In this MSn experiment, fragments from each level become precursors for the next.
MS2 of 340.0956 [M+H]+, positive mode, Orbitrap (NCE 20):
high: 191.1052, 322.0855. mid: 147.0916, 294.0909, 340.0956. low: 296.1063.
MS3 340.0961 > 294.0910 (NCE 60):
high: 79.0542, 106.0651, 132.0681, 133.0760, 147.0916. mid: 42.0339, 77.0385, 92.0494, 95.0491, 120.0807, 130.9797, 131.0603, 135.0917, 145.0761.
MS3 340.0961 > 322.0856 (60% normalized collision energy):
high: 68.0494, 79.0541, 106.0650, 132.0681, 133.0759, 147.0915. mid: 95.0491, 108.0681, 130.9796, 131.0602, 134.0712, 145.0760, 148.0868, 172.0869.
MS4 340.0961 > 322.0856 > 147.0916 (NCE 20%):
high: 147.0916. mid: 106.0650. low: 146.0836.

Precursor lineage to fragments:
C14H18N3O5S+ -(CH2O2)-> C13H16N3O3S+
C14H18N3O5S+ -(H2O)-> C14H16N3O4S+ -(C5H5NO4S)-> C9H11N2+
1. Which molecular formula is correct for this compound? C14H17N3O5S
2. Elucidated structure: Cn1cc(C(=O)O)c(C2CCCN(S(=O)(=O)c3ccoc3)C2)n1
